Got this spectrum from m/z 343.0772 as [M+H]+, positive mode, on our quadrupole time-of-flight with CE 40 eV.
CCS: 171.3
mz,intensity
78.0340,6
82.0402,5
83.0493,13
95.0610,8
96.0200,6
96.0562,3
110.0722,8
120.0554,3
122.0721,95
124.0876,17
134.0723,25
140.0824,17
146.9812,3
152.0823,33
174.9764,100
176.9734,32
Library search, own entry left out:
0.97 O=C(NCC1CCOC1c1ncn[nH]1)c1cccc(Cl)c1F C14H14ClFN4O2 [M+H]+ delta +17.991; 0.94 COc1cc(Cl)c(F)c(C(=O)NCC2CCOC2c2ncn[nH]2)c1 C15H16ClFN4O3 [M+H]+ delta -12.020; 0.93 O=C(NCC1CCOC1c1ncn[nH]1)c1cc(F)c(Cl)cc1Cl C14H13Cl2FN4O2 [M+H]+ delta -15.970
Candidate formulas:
C14H13ClF2N4O2 (+1.2 ppm), C22H11FO3 (+2.0 ppm), C10H11F5N6S (+3.9 ppm), C11H20Cl2N4O2S (+4.4 ppm), C12H19ClO9 (-5.4 ppm); 113 CHNOPSFCl formulas within 10 ppm
Formula:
C14H13ClF2N4O2
Output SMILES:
O1CCC(CNC(=O)c2c(F)ccc(F)c2Cl)C1c1ncn[nH]1
